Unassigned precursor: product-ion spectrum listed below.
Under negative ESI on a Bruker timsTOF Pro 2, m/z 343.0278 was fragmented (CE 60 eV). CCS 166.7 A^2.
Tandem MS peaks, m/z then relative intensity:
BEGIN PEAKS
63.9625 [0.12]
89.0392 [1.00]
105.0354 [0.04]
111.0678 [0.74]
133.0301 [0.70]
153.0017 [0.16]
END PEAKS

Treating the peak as [M-H]- leaves a neutral of 343.0278 + 1.0073 = 344.0351 Da.
10 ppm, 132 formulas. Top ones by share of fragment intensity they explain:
C12H13ClN4O4S +1.4 ppm, 100%
C11H13N4O5PS +1.9 ppm, 100%
C9H14ClFN4O5S -1.9 ppm, 100%
C10H12N6O4S2 -3.1 ppm, 100%
The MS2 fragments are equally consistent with C12H13ClN4O4S and with C10H12N6O4S2; C12H13ClN4O4S is the formula (+1.4 ppm, RDBE 8).
My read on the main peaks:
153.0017 C7H5O2S-, loss of C5H7ClN4O2
133.0301 C8H5O2-, loss of C4H7ClN4O2S
111.0678 C4H7N4-, loss of C8H5ClO4S
89.0392 C7H5-, loss of C5H7ClN4O4S
63.9625 O2S-, loss of C12H12ClN4O2
Cleavage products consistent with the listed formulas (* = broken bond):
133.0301 *c1cc(*)c(C)c(C(=O)O)c1
111.0678 *Nc1nnn(C)c1C
Verdict: Cc1c(C(=O)O)cc(Cl)cc1S(=O)(=O)Nc1nnn(C)c1C (formula C12H13ClN4O4S).
